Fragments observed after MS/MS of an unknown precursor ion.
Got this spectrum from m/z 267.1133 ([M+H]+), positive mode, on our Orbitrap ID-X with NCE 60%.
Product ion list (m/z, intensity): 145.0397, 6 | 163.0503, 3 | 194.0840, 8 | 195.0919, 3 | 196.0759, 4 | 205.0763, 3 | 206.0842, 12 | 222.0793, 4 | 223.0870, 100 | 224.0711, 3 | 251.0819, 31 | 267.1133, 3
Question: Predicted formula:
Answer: C16H14N2O2
Question: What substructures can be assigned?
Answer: methoxy; benzene ring
Question: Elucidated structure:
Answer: COc1cc2ncc(-c3ccccc3)nc2cc1OC
